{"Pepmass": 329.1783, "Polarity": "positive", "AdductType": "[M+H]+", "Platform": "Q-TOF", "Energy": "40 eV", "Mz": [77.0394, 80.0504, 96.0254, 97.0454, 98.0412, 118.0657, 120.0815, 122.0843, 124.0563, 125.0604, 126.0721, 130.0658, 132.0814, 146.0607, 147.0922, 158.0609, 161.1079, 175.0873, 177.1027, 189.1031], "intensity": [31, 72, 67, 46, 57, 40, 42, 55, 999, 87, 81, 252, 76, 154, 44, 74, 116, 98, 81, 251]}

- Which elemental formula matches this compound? C18H21FN4O
- What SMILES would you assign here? CC(NCC1CC(=O)N(C)C1c1ccncc1)c1cncc(F)c1
